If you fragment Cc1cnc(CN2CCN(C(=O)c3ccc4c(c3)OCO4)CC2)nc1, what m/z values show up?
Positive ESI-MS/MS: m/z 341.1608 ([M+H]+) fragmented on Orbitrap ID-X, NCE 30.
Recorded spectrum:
strong (>30%): 149.024 [C8H5O3+]
medium (5-30%): 150.103 [C8H12N3+] 192.067 [C10H10NO3+] 341.163 [C18H21N4O3+]
weak (<5%): 191.130 [C10H15N4+] 226.055 298.121 [C16H16N3O3+]
